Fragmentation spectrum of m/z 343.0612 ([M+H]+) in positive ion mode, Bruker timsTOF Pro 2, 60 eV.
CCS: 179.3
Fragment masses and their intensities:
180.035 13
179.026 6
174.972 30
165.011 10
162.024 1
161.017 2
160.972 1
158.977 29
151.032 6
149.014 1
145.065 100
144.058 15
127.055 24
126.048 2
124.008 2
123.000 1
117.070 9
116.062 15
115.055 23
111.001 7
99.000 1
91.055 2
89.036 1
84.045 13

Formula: C15H16Cl2N2O3
Smiles: O=C1CCC(C(=O)NC2CCCOc3c2ccc(Cl)c3Cl)N1
